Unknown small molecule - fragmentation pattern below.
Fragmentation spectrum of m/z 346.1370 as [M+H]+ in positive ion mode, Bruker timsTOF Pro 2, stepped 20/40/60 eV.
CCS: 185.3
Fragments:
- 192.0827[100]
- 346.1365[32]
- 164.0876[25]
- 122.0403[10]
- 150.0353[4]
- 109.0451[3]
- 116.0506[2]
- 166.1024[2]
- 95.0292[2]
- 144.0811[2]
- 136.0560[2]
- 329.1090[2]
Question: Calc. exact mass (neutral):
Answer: 345.1289
Question: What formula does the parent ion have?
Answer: C18H18F2N3O2+
Question: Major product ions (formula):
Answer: 150.0353 C8H5FNO+, 122.0403 C7H5FN+
Question: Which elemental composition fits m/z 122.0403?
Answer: C7H5FN+
Question: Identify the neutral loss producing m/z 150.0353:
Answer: C10H13FN2O
Question: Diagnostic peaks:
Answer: 109.0451 = fluorobenzyl
Question: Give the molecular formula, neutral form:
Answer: C18H17F2N3O2
Question: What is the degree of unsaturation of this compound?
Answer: 11
Question: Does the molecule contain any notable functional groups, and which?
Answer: amide; aniline nitrogen; benzene ring; pyrrolidine; aryl fluoride
Question: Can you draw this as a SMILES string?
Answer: NC(=O)c1ccc(NC(=O)c2ccc(N3CCCC3)c(F)c2)cc1F
